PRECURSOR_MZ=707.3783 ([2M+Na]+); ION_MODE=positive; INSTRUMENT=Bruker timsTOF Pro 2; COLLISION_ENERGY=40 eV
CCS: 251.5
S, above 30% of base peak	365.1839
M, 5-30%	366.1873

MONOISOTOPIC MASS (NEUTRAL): 342.1943. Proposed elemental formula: C20H26N2O3. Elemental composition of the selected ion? C40H52N4NaO6+. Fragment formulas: 365.1839 C20H26N2NaO3+. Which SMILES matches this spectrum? O(c1ccc2ccccc2c1CNC(=O)N1CCC(C)(O)C1)C(C)C.
